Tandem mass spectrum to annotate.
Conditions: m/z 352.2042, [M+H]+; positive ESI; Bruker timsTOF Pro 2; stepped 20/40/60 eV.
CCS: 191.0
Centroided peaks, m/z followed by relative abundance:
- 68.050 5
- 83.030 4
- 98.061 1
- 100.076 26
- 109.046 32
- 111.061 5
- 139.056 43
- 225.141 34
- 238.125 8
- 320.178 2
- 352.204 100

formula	C18H26FN3O3
groups	amide; methoxy; secondary amine; tertiary amine; benzene ring; piperazine; pyrrolidine
smiles	COc1ccc(F)cc1CN1CCN(C(=O)C2CC(OC)CN2)CC1
